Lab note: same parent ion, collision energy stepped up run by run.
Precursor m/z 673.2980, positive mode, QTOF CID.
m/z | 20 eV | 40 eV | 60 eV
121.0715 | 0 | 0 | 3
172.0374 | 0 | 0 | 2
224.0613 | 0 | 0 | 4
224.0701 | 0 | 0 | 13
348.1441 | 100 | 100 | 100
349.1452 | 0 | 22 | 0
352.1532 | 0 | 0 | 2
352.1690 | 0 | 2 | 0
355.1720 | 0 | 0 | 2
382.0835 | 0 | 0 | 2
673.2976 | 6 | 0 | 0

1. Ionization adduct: [2M+Na]+
2. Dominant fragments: 348.1441 C17H19N5NaO2+, 224.0701 C14H10NO2+
3. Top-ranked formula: C17H19N5O2
4. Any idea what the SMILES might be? Cc1cccc(N2CC(C(=O)N3CCCn4ncnc43)CC2=O)c1
